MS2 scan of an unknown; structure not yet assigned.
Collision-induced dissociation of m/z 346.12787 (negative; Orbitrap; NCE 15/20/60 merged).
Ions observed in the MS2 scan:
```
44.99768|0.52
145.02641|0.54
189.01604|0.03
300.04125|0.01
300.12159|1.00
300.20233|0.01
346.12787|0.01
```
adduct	[M+HCOO]-
fragments	300.12159 C15H17F3NO2-; 145.02641 C7H4F3-
formula	C15H18F3NO2
rdbe	6
groups	amide, benzene ring, trifluoromethyl
smiles	FC(F)(F)c1cccc(C(=O)NCC2(C)CCOCC2)c1
